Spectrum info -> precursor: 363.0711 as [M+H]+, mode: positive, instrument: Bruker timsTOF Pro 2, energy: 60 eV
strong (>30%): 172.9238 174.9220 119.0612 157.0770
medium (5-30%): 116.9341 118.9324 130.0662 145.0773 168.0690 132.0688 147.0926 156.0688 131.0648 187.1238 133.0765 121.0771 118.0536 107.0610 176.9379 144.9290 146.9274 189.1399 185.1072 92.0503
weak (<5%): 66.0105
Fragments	172.9238 C5H2BrO2+, 168.0690 C11H8N2+, 157.0770 C10H9N2+, 145.0773 C9H9N2+, 132.0688 C8H8N2+, 130.0662 C9H8N+, 119.0612 C7H7N2+, 116.9341 C3H2Br+
Formula	C17H19BrN2O2
Groups	amide; aniline nitrogen; benzene ring; furan; aryl bromide
Smiles	O=C(Nc1ccccc1N1CCCCCC1)c1ccc(Br)o1
